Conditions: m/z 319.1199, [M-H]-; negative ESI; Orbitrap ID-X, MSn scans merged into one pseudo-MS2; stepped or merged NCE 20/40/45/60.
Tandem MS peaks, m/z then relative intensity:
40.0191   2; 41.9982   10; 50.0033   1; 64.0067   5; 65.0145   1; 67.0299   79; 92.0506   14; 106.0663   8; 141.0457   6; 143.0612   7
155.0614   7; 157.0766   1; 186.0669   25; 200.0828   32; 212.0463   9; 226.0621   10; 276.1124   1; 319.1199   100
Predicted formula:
C18H16N4O2
Characteristic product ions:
41.9982 = cyanate
Translate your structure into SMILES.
Cc1ccc(NC(=O)c2[nH]cnc2C(=O)Nc2ccccc2)cc1
